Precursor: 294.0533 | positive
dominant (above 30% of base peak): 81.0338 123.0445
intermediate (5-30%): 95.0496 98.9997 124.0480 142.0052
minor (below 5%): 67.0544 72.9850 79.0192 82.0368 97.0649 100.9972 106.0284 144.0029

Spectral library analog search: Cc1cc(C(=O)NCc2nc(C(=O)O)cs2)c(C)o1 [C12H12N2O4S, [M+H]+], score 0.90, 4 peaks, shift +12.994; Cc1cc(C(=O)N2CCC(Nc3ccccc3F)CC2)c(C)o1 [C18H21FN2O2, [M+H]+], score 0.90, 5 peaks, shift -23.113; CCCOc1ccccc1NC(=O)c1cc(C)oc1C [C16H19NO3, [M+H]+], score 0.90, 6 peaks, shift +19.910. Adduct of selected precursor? [M+H]+. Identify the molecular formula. C14H12ClNO4. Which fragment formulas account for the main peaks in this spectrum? 123.0445 C7H7O2+, 95.0496 C6H7O+, 81.0338 C5H5O+. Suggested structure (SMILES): Cc1cc(C(=O)Nc2ccc(C(=O)O)c(Cl)c2)c(C)o1. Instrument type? Bruker timsTOF Pro 2. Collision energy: 60 eV. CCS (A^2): 169.9.
